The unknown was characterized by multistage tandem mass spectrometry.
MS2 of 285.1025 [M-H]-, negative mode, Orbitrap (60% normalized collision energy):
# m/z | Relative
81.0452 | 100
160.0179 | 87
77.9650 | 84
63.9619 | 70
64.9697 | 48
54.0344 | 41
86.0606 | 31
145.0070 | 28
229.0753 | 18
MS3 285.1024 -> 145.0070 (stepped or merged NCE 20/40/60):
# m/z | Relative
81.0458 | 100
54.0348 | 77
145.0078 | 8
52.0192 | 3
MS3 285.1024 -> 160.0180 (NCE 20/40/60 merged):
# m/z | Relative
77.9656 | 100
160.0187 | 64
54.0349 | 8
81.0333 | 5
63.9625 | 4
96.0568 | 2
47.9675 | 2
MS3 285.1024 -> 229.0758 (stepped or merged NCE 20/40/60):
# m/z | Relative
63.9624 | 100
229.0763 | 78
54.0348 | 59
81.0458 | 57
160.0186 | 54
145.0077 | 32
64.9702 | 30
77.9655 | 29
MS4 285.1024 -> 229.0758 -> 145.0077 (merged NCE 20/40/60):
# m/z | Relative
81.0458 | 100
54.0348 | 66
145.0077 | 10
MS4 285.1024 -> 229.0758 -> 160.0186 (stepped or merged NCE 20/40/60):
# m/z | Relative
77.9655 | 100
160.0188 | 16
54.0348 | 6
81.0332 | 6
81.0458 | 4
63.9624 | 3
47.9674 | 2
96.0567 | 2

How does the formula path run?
C11H17N4O3S- -(C7H12N2O)-> C4H5N2O2S-
C11H17N4O3S- -(C7H11NO)-> C4H6N3O2S-
C11H17N4O3S- -(C3H4O)-> C8H13N4O2S- -(C4H8N2)-> C4H5N2O2S-
C11H17N4O3S- -(C3H4O)-> C8H13N4O2S- -(C4H7N)-> C4H6N3O2S-
1. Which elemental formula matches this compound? C11H18N4O3S
2. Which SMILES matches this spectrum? CCC(=O)N1CCC(NS(=O)(=O)c2ccnn2C)C1
